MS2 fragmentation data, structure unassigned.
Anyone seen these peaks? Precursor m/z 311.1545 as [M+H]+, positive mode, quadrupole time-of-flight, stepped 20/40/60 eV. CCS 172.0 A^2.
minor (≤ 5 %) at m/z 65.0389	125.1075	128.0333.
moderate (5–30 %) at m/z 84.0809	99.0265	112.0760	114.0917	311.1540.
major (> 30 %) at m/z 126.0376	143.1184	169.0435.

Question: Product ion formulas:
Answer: 169.0435 C7H9N2OS+, 143.1184 C7H15N2O+, 126.0376 C6H8NS+
Question: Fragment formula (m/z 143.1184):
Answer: C7H15N2O+
Question: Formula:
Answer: C14H22N4O2S
Question: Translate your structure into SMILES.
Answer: CCc1cnc(CNC(=O)N2CCCC(C(=O)NC)C2)s1
Question: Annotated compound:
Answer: N1-[(5-ethyl-1,3-thiazol-2-yl)methyl]-N3-methylpiperidine-1,3-dicarboxamide
